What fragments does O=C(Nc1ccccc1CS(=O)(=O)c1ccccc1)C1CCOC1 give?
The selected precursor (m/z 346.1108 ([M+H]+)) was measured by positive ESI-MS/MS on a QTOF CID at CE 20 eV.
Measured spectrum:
abundant (>30%): [106.0659 [C7H8N+]	204.1027 [C12H14NO2+]	248.0747 [C13H14NO2S+]	346.1111 [C18H20NO4S+]]
less abundant (5-30%): [99.0450 [C5H7O2+]	328.1007 [C18H18NO3S+]]
